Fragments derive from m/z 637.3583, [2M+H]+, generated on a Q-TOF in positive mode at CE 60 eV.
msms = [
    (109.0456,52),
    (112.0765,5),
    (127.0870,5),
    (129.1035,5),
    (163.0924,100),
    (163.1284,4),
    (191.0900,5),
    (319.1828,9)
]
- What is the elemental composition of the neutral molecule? C18H23FN2O2
- Tentative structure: CC1CN(C(=O)C2(Cc3cccc(F)c3)CCC2)CC1C(N)=O
